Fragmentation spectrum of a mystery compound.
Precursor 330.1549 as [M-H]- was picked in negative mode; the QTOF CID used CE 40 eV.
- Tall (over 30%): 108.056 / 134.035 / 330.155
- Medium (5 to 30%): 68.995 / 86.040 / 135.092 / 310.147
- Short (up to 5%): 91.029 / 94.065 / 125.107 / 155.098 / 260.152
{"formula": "C14H20F3N5O", "rdbe": "6", "groups": "tertiary amine; urea; piperazine; trifluoromethyl", "smiles": "Cc1nnccc1NC(=O)N1CC(C)N(CC(F)(F)F)C(C)C1"}
